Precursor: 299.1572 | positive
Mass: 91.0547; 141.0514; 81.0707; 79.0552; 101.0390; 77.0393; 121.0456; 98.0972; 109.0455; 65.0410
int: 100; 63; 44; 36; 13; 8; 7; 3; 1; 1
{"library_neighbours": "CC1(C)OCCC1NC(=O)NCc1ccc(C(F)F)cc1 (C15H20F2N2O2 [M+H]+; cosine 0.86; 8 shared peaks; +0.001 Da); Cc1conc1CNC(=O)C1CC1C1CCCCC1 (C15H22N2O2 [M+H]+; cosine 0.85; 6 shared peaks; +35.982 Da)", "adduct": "[M+H]+", "formula": "C15H20F2N2O2", "fragments": "141.0514 C8H7F2+; 91.0547 C7H7+; 81.0707 C6H9+", "smiles": "O=C(NCc1ccc(C(F)F)cc1)NCC1CCC(O)C1", "instrument": "Bruker timsTOF Pro 2", "collision_energy": "60 eV", "ccs": "169.2"}
